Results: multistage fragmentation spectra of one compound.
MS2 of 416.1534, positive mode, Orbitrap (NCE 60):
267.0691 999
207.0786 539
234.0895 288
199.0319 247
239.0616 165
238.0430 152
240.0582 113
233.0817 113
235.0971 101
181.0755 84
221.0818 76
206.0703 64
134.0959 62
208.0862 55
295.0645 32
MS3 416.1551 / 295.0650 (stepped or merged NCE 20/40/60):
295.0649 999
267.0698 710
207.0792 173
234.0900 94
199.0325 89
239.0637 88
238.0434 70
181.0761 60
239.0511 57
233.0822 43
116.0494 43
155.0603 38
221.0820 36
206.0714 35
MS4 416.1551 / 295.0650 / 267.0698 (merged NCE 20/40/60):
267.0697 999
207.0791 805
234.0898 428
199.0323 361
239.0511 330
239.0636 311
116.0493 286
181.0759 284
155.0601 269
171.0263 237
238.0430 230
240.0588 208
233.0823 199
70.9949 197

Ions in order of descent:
C23H22N5OS+, minus C8H11N gives C15H11N4OS+, minus CO gives C14H11N4S+
- Adduct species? [M+H]+
- Formula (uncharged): C23H21N5OS
- What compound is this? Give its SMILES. Cc1ccc(NC(=O)CSc2ccc(-c3ccc(-n4cccn4)cc3)nn2)c(C)c1
